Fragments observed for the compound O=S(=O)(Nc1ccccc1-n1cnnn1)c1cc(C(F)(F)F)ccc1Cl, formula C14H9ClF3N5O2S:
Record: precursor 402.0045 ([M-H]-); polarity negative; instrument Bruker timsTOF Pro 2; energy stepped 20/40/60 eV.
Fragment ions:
132.057   3.9, 178.988   100.0 (C7H3ClF3-), 214.041   5.7, 234.047   24.5, 242.950   86.6 (C7H3ClF3O2S-), 254.053   8.8, 274.061   43.5, 310.037   6.7, 338.022   46.7, 402.005   77.8 (C14H8ClF3N5O2S-)
Collision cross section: 175.1
